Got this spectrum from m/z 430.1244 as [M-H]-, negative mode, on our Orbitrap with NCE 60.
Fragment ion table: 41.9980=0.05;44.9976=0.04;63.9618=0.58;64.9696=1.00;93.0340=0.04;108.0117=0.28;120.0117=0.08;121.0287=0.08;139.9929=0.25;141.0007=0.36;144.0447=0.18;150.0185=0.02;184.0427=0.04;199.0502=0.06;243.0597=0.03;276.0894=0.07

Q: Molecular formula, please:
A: C21H22FN3O4S
Q: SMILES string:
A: O=C(NCCS(=O)(=O)N1CCN(c2ccccc2F)CC1)c1cc2ccccc2o1
